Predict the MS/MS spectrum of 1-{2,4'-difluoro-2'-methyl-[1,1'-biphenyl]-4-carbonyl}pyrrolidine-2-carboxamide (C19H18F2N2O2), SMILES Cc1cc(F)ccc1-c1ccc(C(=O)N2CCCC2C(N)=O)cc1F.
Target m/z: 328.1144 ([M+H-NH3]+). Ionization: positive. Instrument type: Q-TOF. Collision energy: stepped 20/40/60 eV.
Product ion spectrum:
+++ [> 30 %]: m/z 231.0620 [C14H9F2O+], 183.0613
++ [5–30 %]: m/z 136.0766, 165.0703 [C13H9+], 214.0751, 188.0444 [C12H6F2+]
+ [≤ 5 %]: m/z 202.0572 [C13H8F2+], 201.0508 [C13H7F2+]
CCS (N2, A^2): 186.7
